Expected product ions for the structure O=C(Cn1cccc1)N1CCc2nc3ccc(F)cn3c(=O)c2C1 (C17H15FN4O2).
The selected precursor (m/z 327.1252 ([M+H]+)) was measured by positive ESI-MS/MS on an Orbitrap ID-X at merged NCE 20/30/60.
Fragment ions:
#Product m/z  RA %  annotation
80.0493  18  C5H6N+
82.0649  7  C5H8N+
114.0348  14
134.0711  3
137.0509  3  C7H6FN2+
137.0708  5  C7H9N2O+
149.0508  44  C8H6FN2+
155.0602  9  C10H7N2+
163.0665  7  C9H8FN2+
174.0588  7  C10H7FN2+
175.0665  59  C10H8FN2+
191.0613  100  C10H8FN2O+
203.0614  54  C11H8FN2O+
248.0830  5  C12H11FN3O2+
309.1146  12  C17H14FN4O+
327.1250  91  C17H16FN4O2+
